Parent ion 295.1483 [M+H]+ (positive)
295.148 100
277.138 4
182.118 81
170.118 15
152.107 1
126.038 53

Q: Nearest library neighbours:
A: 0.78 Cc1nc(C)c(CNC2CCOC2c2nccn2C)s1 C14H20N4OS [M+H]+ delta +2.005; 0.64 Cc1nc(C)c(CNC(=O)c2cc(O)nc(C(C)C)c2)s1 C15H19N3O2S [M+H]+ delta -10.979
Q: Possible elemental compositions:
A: C15H22N2O2S (+2.8 ppm), C13H27O3PS (-2.8 ppm), C16H23O3P (+8.6 ppm); 24 CHNOPSFCl formulas within 10 ppm
Q: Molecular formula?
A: C15H22N2O2S
Q: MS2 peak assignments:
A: 277.138 C15H21N2OS+; 182.118 C10H16NO2+; 170.118 C9H16NO2+; 126.038 C6H8NS+
Q: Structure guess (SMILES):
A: Cc1nc(CN2CC(C(=O)O)C3(CCCC3)C2)sc1C
Q: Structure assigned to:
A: 2-[(4,5-dimethyl-1,3-thiazol-2-yl)methyl]-2-azaspiro[4.4]nonane-4-carboxylic acid
Q: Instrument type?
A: Bruker timsTOF Pro 2
Q: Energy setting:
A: 20 eV
Q: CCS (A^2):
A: 169.1
